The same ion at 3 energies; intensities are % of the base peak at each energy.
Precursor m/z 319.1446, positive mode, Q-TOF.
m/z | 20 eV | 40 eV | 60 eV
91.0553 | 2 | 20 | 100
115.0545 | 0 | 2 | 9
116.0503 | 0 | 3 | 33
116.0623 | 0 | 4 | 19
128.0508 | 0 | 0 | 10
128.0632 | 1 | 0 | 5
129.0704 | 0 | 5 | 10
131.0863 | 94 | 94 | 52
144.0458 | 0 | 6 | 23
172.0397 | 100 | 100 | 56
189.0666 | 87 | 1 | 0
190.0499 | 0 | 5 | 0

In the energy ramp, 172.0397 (C10H6NO2+) starts as the base peak and 91.0553 (C7H7+) ends as it.
Question: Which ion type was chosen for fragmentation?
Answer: [M+H]+
Question: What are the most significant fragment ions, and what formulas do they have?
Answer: 189.0666 C10H9N2O2+; 172.0397 C10H6NO2+; 144.0458 C9H6NO+; 131.0863 C10H11+; 129.0704 C10H9+; 116.0623 C9H8+; 116.0503 C8H6N+; 91.0553 C7H7+
Question: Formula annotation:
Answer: C20H18N2O2
Question: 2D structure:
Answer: CC1Cc2ccccc2C1NC(=O)c1c[nH]c2ccccc2c1=O
